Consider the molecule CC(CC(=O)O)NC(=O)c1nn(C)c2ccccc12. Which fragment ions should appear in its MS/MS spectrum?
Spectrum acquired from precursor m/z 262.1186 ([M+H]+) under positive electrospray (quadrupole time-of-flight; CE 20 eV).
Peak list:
262.1194 4
244.1090 7
202.0983 33
176.0830 3
159.0560 100
